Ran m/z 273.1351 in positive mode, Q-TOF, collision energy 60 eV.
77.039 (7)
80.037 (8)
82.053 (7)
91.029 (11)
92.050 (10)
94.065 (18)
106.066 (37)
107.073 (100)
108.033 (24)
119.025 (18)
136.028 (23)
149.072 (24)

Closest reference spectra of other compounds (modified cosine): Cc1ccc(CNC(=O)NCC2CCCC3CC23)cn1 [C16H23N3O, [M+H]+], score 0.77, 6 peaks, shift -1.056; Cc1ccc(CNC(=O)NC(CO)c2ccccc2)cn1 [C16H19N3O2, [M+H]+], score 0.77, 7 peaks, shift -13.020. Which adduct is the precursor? [M+H]+. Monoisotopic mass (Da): 272.1273. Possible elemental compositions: C14H16N4O2 (+1.8 ppm), C13H21ClN2O2 (-4.9 ppm), C9H16F4N4O (+6.6 ppm); 20 CHNOPSFCl formulas within 10 ppm. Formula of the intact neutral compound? C14H16N4O2. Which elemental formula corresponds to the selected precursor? C14H17N4O2+. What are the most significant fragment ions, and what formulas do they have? 149.072 C8H9N2O+, 136.028 C6H4N2O2+, 108.033 C5H4N2O+, 107.073 C7H9N+, 106.066 C7H8N+. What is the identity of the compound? 3-(6-methoxypyridin-3-yl)-1-[(6-methylpyridin-3-yl)methyl]urea. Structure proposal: COc1ccc(NC(=O)NCc2ccc(C)nc2)cn1.
